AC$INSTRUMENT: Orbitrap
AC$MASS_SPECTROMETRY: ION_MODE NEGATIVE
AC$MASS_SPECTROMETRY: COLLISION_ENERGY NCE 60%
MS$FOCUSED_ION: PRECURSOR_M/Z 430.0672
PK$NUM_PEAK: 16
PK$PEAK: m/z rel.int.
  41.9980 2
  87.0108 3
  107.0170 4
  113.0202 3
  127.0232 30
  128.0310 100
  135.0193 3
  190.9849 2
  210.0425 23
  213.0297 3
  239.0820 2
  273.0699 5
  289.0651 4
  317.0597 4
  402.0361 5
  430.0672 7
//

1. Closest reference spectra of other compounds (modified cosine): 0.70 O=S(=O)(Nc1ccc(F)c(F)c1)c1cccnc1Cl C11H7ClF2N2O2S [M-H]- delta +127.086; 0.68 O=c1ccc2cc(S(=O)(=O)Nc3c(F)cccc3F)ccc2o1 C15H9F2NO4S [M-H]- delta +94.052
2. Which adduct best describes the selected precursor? [M-H]-
3. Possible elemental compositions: C18H17F4N3OS2 (-1.0 ppm), C20H15F2N3O4S (-1.5 ppm), C19H13N9S2 (+2.2 ppm), C16H27Cl2NO4S2 (-3.2 ppm); 144 CHNOPSFCl formulas within 5 ppm
4. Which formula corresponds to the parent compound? C20H15F2N3O4S
5. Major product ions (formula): 402.0361 C18H10F2N3O4S-, 317.0597 C15H13N2O4S-, 289.0651 C14H13N2O3S-, 135.0193 C6H3N2O2-, 128.0310 C6H4F2N-
6. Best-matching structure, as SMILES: CCN1C(=O)c2cc(S(=O)(=O)Nc3cc(F)ccc3F)ccc2Oc2cccnc21
